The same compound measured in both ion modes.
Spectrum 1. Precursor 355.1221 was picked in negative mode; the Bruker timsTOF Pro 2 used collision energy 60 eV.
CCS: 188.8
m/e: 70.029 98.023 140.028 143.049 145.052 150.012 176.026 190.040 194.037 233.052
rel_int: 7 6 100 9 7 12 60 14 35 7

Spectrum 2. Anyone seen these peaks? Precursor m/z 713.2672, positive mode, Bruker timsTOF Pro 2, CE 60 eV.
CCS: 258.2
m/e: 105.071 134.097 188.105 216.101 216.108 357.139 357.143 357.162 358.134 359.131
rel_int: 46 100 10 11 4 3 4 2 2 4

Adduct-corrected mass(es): 356.1294 from 355.1221 as [M-H]-, 356.1300 from 713.2672 as [2M+H]+.
Question: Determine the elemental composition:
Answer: C20H21ClN2O2
Question: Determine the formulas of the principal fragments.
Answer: from the [M-H]- precursor, 194.037 C10H9ClNO-; 176.026 C10H7ClN-; 150.012 C8H5ClN-; 143.049 C10H7O-; 140.028 C7H7ClN-
Question: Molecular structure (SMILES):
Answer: Cc1c(Cl)cccc1NC(=O)C1CC(=O)N(CCc2ccccc2)C1
